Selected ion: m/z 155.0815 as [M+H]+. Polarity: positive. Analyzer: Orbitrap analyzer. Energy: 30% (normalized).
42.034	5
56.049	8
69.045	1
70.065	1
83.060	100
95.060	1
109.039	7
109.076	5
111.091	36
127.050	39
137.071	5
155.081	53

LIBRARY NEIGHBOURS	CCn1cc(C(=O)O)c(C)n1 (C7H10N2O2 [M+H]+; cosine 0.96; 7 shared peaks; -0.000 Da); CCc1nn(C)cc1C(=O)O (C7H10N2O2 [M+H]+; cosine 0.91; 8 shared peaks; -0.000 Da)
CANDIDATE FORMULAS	C7H10N2O2 (0.0 ppm)
FORMULA	C7H10N2O2
FRAGMENTS	137.071 C7H9N2O+; 127.050 C5H7N2O2+; 111.091 C6H11N2+; 109.076 C6H9N2+; 109.039 C5H5N2O+; 83.060 C4H7N2+
SMILES	CCn1ncc(C(=O)O)c1C
